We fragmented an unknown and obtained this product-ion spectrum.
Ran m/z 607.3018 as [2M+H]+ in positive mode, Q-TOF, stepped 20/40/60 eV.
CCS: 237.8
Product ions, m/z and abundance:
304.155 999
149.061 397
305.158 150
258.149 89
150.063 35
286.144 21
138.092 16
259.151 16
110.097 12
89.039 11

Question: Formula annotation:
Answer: C17H21NO4
Question: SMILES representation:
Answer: COCc1ccc(C(=O)N2CC3CCCC3(C(=O)O)C2)cc1
